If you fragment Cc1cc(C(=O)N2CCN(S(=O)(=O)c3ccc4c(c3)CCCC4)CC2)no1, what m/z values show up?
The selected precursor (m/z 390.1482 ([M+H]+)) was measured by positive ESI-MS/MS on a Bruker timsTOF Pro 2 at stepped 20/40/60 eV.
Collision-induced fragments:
(83.0605,7)
(84.0682,7)
(91.0545,66)
(115.0547,8)
(116.0625,20)
(129.0704,15)
(131.0861,100)
(159.0924,10)
(194.0931,23)
(195.0482,28)
(307.1114,28)
(390.1487,69)
